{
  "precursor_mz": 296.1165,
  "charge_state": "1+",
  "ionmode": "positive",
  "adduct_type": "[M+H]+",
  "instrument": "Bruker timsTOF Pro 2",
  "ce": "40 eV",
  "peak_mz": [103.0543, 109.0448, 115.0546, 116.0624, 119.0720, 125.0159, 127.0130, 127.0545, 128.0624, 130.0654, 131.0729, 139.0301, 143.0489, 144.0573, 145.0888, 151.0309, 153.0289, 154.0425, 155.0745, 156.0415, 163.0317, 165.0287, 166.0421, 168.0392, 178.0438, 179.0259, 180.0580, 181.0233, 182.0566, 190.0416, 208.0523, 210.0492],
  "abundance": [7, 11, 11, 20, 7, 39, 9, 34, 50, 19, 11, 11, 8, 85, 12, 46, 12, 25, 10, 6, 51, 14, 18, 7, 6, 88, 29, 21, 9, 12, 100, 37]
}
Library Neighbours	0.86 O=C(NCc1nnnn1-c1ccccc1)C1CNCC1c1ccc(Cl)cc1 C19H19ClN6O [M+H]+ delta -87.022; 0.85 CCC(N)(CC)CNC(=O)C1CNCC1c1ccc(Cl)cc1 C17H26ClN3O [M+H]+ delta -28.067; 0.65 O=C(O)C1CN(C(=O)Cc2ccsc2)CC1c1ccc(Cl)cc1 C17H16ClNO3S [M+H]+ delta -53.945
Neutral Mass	295.1088
Formula	C14H18ClN3O2
Fragments	208.0523 C11H11ClNO+, 180.0580 C10H11ClN+, 179.0259 C10H8ClO+, 163.0317 C10H8Cl+, 151.0309 C9H8Cl+, 128.0624 C10H8+, 127.0545 C10H7+, 125.0159 C7H6Cl+
Smiles	CC(NC(=O)C1CNCC1c1ccc(Cl)cc1)C(N)=O
